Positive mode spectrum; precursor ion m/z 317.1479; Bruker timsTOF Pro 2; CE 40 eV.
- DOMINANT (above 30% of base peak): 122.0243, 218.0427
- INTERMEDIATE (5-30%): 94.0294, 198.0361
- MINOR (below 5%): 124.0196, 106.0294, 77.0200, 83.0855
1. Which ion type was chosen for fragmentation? [M+H]+
2. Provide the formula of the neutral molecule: C15H19F3N2O2
3. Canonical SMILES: CCC1(CNC(=O)c2cccnc2OC(C)C(F)(F)F)CC1
